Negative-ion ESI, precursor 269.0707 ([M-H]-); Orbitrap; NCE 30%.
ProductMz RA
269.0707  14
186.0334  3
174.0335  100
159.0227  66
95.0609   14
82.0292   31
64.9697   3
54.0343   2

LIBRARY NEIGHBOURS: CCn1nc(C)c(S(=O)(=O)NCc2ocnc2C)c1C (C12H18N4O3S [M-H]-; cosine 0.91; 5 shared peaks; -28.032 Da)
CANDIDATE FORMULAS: C7H12F2N4O5 (+1.5 ppm), C8H16F2N4S2 (-1.7 ppm), C10H14N4O3S (-2.5 ppm), C12H15ClN2O3 (+3.2 ppm), C11H20Cl2O3 (-3.6 ppm); 16 CHNOPSFCl formulas within 5 ppm
FORMULA: C10H14N4O3S
SMILES: Cc1nn(C)cc1S(=O)(=O)NCc1ocnc1C
